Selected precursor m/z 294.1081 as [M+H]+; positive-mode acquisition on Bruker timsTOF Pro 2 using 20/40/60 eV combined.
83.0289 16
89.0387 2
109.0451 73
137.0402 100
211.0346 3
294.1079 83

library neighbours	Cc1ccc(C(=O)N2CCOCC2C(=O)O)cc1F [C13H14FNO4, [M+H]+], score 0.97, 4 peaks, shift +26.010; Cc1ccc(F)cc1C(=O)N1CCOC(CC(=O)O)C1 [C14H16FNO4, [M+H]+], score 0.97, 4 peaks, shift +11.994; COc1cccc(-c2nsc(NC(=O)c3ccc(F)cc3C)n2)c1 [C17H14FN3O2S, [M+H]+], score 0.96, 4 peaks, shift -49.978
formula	C14H16FN3OS
fragments	137.0402 C8H6FO+; 109.0451 C7H6F+
smiles	Cc1cc(C(=O)Nc2nc(C(C)(C)C)ns2)ccc1F
